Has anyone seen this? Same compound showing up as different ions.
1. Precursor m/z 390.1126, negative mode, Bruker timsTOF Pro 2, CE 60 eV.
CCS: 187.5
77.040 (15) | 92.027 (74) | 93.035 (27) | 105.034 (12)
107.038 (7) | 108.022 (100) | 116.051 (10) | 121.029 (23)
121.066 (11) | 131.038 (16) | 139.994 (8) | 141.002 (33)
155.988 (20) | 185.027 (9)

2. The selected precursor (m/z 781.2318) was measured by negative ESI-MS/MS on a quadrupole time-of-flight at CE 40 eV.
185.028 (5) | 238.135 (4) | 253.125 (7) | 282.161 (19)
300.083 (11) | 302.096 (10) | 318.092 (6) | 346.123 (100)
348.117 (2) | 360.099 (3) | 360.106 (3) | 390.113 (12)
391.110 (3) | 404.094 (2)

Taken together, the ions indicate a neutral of 391.1199 from 390.1126 as [M-H]-, 391.1195 from 781.2318 as [2M-H]-.
1. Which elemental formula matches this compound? C18H21N3O5S
2. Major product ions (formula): from the [M-H]- precursor, 141.002 C6H5O2S-; 121.029 C7H5O2-; 105.034 C7H5O-; 93.035 C6H5O-; 77.040 C6H5-
3. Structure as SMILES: O(CC)c1ccc(S(=O)(=O)N2CC=C(c3ccnn3C)CC2)cc1C(=O)O
